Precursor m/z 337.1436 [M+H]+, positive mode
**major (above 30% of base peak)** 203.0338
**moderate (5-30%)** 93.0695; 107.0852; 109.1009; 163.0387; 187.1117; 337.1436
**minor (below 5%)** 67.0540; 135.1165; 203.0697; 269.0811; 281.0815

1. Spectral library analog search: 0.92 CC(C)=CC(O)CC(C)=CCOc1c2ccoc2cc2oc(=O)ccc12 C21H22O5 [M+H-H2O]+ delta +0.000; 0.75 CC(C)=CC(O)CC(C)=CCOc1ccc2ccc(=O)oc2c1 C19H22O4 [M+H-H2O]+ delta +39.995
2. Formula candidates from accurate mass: C21H20O4 (+0.5 ppm), C13H21F5O4 (+1.0 ppm), C13H24N2O6S (+2.4 ppm), C22H21FS (+4.5 ppm), C11H21FN6O3S (-5.0 ppm); 31 CHNOPSFCl formulas within 5 ppm
3. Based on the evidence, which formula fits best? C21H20O4
4. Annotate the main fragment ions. 203.0338 C11H7O4+, 109.1009 C8H13+, 93.0695 C7H9+
5. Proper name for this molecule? Anhydronotoptol
6. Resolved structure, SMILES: c1coc2cc3oc(=O)ccc3c(OCC=C(C)CC=CC(=C)C)c12
7. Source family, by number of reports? Apiaceae
8. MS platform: Orbitrap ID-X
9. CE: 20% (normalized)
